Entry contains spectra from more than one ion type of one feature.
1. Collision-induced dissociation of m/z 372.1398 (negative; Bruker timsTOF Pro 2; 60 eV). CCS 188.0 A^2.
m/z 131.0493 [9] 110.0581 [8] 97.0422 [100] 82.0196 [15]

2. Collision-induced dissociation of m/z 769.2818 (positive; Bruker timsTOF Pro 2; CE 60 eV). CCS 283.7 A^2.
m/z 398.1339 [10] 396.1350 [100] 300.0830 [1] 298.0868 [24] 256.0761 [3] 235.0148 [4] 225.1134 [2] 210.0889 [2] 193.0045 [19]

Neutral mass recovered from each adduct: 373.1471 from 372.1398 as [M-H]-, 373.1463 from 769.2818 as [2M+Na]+.
Formula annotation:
C19H23N3O3S
Peak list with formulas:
from the [2M+Na]+ precursor, 396.1350 C19H23N3NaO3S+, 235.0148 C8H8N2NaO3S+, 193.0045 C6H6N2NaO2S+
Inferred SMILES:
Cc1cc(NC(=O)CSCC(=O)N2CCCC2c2ccccc2C)no1
